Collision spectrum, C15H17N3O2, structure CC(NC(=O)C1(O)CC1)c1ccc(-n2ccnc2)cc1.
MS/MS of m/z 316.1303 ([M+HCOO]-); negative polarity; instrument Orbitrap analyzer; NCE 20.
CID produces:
270.1241;999
44.9977;150
242.1292;66
212.0823;30
